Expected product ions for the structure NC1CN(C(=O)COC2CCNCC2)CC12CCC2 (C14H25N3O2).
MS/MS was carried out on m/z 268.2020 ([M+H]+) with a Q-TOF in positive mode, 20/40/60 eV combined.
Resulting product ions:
84.0818	31	C5H10N+
110.0971	22	C7H12N+
168.1029	4	C9H14NO2+
185.1294	44	C9H17N2O2+
268.2029	100	C14H26N3O2+
